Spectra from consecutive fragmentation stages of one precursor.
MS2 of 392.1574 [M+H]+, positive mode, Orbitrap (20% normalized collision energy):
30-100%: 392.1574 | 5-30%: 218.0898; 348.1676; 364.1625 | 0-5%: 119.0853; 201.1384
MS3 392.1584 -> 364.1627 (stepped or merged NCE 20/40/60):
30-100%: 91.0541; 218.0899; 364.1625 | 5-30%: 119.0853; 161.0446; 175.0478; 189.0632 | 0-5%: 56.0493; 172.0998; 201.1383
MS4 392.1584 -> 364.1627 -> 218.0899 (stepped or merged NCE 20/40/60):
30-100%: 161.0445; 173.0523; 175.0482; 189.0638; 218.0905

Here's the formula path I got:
C20H21F3N3O2+ -(CO)-> C19H21F3N3O+ -(C10H10O)-> C9H11F3N3+
Question: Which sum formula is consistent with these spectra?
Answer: C20H20F3N3O2
Question: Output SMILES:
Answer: c1cccc(C(CC)C(=O)N2CCN(c3ccnc(C(F)(F)F)c3)C(=O)C2)c1
